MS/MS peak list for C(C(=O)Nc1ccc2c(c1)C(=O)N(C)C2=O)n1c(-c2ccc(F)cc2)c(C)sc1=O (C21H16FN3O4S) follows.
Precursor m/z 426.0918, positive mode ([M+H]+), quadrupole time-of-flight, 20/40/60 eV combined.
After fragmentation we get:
Intense [> 30 %] at m/z 194.044 222.039 250.034.
Moderate [5–30 %] at m/z 123.061 133.046 134.052 152.010 167.033 196.041.
Faint [≤ 5 %] at m/z 147.027 166.025 224.036.
